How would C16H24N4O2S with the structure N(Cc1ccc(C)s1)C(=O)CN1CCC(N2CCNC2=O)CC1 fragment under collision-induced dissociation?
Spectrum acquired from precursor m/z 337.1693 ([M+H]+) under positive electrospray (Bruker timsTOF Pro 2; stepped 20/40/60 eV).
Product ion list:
77.0386(53) [C6H5+], 96.0809(70) [C6H10N+], 111.0266(999) [C6H7S+], 113.0230(51), 139.0870(286) [C7H11N2O+], 182.1293(134) [C9H16N3O+], 227.1507(78) [C10H19N4O2+], 337.1696(516) [C16H25N4O2S+]
CCS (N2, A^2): 184.5
